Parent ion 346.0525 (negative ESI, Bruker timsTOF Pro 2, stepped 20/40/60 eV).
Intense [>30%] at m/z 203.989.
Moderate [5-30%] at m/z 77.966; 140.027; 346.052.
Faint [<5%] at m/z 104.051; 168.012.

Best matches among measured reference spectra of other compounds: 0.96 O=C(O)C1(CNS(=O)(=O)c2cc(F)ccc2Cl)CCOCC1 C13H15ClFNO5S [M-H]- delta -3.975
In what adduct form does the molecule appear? [M-H]-
Which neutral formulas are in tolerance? C14H18ClNO5S (+1.0 ppm), C13H16ClFN3O3P (-1.2 ppm), C20H13NO3S (-5.3 ppm); 102 CHNOPSFCl formulas within 10 ppm
Q: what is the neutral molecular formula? C14H18ClNO5S
What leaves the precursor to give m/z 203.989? C7H10O3
Please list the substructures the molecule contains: carboxylic acid, sulfonamide, benzene ring, aryl chloride
Annotated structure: Cc1ccc(S(=O)(=O)NC2(CC(=O)O)CCOCC2)c(Cl)c1
